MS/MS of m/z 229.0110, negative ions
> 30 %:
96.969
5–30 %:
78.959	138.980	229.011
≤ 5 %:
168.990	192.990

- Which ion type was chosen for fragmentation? [M-H]-
- So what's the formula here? C5H11O8P
- What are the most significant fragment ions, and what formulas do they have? 138.980 C2H4O5P-; 96.969 H2O4P-; 78.959 O3P-
- Class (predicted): Carbohydrates and carbohydrate conjugates
- Biosynthetic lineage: Carbohydrates > Saccharides > Monosaccharides
- Which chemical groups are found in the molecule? aldehyde; alcohol; phosphate
- Give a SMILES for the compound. O=CC(O)C(O)C(O)COP(=O)(O)O
- Identify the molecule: ribose-5-phosphate
- Family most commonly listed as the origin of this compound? Enterobacteriaceae
- Instrument: Orbitrap ID-X
- Energy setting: 20% (normalized)
